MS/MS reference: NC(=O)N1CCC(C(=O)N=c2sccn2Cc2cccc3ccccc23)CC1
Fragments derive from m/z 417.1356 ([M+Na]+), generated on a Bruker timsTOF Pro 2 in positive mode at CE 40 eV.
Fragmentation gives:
141.0714 36 / 149.0720 12 / 150.0282 5 / 150.0693 5 / 150.0771 14 = C6H11N2NaO+ / 177.0097 100 = C6H6N2NaOS+ / 232.0568 5 = C11H10N3OS+ / 263.0629 5 = C16H11N2S+ / 276.0692 11 = C15H13N2NaS+ / 374.1312 34 = C20H21N3NaOS+ / 375.1280 11 = C21H19N4OS+ / 417.1345 79 = C21H22N4NaO2S+.
